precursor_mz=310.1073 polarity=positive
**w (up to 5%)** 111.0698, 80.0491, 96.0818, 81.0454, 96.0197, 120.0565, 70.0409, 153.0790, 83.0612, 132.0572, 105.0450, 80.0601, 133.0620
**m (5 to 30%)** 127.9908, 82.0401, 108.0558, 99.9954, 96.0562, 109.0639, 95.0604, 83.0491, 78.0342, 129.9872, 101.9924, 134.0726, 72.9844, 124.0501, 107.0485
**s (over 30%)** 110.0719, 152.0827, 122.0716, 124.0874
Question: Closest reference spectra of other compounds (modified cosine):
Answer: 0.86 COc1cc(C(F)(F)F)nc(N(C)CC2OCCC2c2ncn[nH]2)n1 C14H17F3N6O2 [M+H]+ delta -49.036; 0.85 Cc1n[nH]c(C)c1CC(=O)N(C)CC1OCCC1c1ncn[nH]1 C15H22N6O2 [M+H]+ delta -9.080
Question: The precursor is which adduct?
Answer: [M+H]+
Question: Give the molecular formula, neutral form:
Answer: C13H16ClN5O2
Question: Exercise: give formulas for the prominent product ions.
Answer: 152.0827 C7H10N3O+; 122.0716 C6H8N3+; 110.0719 C5H8N3+
Question: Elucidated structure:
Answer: [nH]1ncnc1C1CCOC1CN(C)C(=O)c1cc(Cl)c[nH]1
Question: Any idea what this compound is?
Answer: 4-chloro-N-methyl-N-{[(2S,3S)-3-(1H-1,2,4-triazol-5-yl)oxolan-2-yl]methyl}-1H-pyrrole-2-carboxamide
Question: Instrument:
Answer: Bruker timsTOF Pro 2
Question: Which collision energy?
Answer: 60 eV
Question: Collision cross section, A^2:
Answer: 171.8
